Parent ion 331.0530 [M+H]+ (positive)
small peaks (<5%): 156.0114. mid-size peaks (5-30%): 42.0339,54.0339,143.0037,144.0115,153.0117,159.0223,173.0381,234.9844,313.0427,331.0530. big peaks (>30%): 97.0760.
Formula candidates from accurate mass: C11H14N4O4S2 (+0.2 ppm), C11H18Cl2FN2O2P (-3.0 ppm), C15H13ClF2O4 (-4.0 ppm), C13H15ClN2O4S (+4.9 ppm); 54 CHNOPSFCl formulas within 5 ppm
Determine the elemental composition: C11H14N4O4S2
What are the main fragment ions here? 234.9844 C6H7N2O4S2+, 173.0381 C6H9N2O2S+, 159.0223 C5H7N2O2S+, 97.0760 C5H9N2+, 42.0339 C2H4N+
Give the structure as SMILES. Cc1n[nH]c(C)c1S(=O)(=O)NCCc1nc(C(=O)O)cs1
Instrument: Orbitrap ID-X
Energy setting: NCE 15/20/60 merged
